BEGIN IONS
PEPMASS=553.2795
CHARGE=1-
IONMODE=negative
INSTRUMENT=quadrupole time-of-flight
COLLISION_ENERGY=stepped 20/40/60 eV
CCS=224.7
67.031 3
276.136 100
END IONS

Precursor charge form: [2M-H]-
Anyone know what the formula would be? C14H19N3O3
Major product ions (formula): 276.136 C14H18N3O3-
What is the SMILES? CC1CCN(C(=O)C2CC2C(=O)O)CC1n1ccnc1
